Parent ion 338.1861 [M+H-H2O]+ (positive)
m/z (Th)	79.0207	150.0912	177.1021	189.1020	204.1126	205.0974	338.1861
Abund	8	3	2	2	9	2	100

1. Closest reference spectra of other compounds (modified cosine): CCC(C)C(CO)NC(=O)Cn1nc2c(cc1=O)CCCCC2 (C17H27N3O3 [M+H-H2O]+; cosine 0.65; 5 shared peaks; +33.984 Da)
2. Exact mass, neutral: 355.1896
3. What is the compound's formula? C20H25N3O3
4. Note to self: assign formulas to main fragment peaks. 204.1126 C11H14N3O+
5. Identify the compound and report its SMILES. O=C(Cn1nc2c(cc1=O)CCCCC2)NC(CO)Cc1ccccc1
6. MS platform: Orbitrap ID-X
7. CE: 20% (normalized)
